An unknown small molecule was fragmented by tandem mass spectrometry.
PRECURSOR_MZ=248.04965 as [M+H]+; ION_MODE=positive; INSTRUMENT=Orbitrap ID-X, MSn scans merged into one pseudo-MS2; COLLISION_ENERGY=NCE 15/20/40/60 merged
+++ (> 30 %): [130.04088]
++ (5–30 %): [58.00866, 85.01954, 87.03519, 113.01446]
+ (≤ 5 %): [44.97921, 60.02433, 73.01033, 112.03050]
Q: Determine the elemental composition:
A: C8H10FN3O3S
Q: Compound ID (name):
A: Emtricitabine
Q: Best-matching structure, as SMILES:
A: Nc1nc(=O)n(C2CSC(CO)O2)cc1F
